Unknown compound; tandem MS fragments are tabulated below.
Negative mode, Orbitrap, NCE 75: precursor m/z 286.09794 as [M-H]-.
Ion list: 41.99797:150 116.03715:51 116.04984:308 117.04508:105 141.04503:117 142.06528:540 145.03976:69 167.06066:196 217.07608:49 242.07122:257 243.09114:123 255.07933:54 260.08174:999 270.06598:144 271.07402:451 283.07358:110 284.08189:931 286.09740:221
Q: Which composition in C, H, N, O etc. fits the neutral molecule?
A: C18H13N3O
Q: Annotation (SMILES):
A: O=c1c2cnccc2cc2n1CCc1c-2[nH]c2ccccc12
Q: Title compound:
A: Parvine
Q: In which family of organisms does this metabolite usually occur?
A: Rubiaceae
